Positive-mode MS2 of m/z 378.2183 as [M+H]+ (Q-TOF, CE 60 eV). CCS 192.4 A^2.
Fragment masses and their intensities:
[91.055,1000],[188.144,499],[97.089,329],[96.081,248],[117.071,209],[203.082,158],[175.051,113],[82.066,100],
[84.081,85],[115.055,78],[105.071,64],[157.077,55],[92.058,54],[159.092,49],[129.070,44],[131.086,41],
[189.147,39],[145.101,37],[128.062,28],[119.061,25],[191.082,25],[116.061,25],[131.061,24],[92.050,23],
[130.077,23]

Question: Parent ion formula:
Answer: C23H28N3O2+
Question: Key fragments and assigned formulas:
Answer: 188.144 C13H18N+; 97.089 C6H11N+; 91.055 C7H7+
Question: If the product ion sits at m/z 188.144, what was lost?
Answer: C10H10N2O2
Question: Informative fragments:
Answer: 91.055 = benzyl/tropylium; 84.081 = tetrahydropyridinium (piperidine type)
Question: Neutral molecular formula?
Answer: C23H27N3O2
Question: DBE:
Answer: 12
Question: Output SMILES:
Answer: c1ccc(CC2CCCN(Cc3nc4cc(C(=O)O)ccc4n3CC)C2)cc1
